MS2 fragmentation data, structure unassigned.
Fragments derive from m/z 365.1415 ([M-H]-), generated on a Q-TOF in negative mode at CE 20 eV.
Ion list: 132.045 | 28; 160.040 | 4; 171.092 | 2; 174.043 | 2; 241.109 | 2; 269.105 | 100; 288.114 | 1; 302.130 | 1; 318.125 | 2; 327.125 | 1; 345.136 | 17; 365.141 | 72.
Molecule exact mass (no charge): 366.1492
Formula, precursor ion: C20H18FN4O2-
Identify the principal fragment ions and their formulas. 345.136 C20H17N4O2-, 269.105 C14H13N4O2-, 160.040 C9H6NO2-, 132.045 C8H6NO-
m/z 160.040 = C9H6NO2-
Which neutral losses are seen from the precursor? FH (hydrogen fluoride) to 345.136
Candidate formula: C20H19FN4O2
Degrees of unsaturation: 13
Functional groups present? amide; benzene ring; imidazole; aryl fluoride
Top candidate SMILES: Cc1nccn1-c1ccccc1CNC(=O)CNC(=O)c1ccccc1F
Which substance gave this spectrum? 2-[(2-fluorophenyl)formamido]-N-{[2-(2-methyl-1H-imidazol-1-yl)phenyl]methyl}acetamide
